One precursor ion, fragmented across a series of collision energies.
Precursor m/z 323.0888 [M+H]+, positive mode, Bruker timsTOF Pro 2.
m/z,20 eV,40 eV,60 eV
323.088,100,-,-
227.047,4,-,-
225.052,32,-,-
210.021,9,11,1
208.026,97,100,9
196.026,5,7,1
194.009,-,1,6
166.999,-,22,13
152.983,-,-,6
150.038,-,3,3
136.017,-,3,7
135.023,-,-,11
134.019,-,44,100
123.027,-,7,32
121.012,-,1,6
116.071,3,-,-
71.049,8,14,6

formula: C15H18N2O2S2
smiles: Cc1nc(-c2ccc(CCNC(=O)C3CCCO3)s2)cs1
